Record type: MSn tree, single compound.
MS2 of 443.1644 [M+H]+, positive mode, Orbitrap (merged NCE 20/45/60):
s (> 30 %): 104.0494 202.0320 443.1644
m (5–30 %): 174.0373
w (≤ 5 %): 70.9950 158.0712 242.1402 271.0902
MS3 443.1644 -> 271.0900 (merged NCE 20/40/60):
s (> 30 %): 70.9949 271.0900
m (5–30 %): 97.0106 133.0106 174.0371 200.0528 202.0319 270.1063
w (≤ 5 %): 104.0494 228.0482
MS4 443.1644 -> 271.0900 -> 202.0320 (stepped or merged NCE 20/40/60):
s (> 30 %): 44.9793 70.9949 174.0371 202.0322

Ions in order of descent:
C24H23N6OS+ -(C9H8N4)-> C15H15N2OS+ -(C4H7N)-> C11H8NOS+
- Candidate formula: C24H22N6OS
- Give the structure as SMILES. Cc1nc(-c2ccccc2)sc1C(=O)N1CCN(c2ccc(-c3ccncc3)nn2)CC1
